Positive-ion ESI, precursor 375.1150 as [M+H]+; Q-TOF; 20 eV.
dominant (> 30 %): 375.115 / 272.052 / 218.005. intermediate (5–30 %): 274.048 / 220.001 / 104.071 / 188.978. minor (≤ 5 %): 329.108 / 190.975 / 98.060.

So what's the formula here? C16H23ClN2O4S
In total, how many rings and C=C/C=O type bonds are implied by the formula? 6
Name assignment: 2-{[1-(2-chloro-3-methylbenzenesulfonyl)piperidin-4-yl](ethyl)amino}acetic acid
Give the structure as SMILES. CCN(CC(=O)O)C1CCN(S(=O)(=O)c2cccc(C)c2Cl)CC1
